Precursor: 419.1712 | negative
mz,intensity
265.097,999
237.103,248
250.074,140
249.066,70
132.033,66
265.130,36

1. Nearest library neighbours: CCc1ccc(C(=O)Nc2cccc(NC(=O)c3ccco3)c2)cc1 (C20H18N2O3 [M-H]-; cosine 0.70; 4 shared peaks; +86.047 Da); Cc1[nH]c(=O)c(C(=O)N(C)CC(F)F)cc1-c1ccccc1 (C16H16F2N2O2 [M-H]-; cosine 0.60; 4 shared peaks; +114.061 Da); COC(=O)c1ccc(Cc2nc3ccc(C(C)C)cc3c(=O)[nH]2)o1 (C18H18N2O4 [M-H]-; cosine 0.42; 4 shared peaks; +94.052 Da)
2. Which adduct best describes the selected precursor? [M-H]-
3. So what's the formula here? C23H24N4O4
4. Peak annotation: 265.097 C16H13N2O2-; 237.103 C15H13N2O-; 132.033 C7H4N2O-
5. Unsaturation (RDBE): 14
6. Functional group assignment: amide; secondary amine; nitrile; benzene ring
7. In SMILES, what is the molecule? N(C(=O)C1CNCCCO1)C(C#N)Cc1ccc(-c2ccc3oc(=O)n(C)c3c2)cc1
8. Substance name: brensocatib
9. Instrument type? Orbitrap ID-X
10. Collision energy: NCE 60
